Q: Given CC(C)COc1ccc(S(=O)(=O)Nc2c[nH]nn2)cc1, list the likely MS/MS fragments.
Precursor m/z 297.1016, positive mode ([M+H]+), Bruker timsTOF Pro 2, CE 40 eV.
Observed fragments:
M/Z,height
84.044,8
85.012,4
93.034,15
94.042,23
109.029,6
113.007,10
141.001,100
156.996,6
Collision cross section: 177.5
